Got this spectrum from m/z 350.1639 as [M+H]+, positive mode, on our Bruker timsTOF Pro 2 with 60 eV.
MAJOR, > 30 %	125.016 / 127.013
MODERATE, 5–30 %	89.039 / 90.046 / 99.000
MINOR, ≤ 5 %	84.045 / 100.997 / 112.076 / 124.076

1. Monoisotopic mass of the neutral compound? 349.1557
2. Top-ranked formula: C18H24ClN3O2
3. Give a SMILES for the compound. CCN1CC(C(=O)N2CCN(Cc3ccccc3Cl)CC2)CC1=O
